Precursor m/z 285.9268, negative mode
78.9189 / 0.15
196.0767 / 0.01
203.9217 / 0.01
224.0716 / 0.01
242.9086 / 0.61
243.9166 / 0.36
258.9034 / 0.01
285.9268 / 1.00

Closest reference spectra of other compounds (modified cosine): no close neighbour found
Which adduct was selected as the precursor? [M-H]-
Elemental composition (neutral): C10H7BrClNO2
Class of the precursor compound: Organoheterocyclic compounds > Indoles and derivatives > Indoles
Report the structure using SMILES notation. CC(=O)Oc1c[nH]c2ccc(Br)c(Cl)c12
MS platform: Orbitrap ID-X
Energy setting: NCE 20
